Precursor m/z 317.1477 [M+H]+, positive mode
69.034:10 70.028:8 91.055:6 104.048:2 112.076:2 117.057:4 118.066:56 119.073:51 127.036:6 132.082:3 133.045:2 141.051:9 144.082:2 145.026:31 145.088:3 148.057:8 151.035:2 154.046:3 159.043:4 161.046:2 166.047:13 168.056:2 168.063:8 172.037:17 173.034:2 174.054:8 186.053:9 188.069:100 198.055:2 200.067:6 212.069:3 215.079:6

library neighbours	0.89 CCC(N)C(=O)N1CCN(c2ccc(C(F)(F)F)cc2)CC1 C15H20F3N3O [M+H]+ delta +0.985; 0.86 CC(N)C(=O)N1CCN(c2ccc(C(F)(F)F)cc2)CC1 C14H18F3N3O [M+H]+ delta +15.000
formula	C15H19F3N2O2
smiles	O=C(CCCO)N1CCN(c2ccc(C(F)(F)F)cc2)CC1
name	4-hydroxy-1-{4-[4-(trifluoromethyl)phenyl]piperazin-1-yl}butan-1-one
instrument	Bruker timsTOF Pro 2
collision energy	60 eV
ccs	176.5
